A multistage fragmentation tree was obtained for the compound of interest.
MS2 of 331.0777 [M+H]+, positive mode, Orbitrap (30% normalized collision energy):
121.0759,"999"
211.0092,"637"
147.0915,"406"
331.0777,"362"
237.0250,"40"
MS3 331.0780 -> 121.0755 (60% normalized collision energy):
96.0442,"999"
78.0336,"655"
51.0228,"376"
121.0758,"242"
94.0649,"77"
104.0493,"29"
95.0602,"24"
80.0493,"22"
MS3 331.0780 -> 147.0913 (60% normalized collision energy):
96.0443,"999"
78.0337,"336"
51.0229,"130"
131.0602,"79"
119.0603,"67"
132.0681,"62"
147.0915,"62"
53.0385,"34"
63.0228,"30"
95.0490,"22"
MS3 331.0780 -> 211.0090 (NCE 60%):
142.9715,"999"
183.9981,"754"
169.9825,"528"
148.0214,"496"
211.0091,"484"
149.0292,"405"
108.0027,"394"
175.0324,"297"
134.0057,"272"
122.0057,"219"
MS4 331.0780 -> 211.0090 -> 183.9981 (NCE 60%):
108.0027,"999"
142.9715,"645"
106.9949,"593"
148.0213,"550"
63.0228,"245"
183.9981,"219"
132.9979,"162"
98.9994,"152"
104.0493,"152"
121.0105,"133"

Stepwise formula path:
C16H16ClN4S+ -(C9H7ClN2S)-> C7H9N2+
C16H16ClN4S+ -(C7H5ClN2S)-> C9H11N2+
C16H16ClN4S+ -(C7H8N2)-> C9H8ClN2S+ -(CHN)-> C8H7ClNS+
What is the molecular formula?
C16H15ClN4S
Candidate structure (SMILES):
Clc1cccc2sc(N3CCN(c4ccccn4)CC3)nc12
Any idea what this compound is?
4-chloro-2-[4-(pyridin-2-yl)piperazin-1-yl]-1,3-benzothiazole
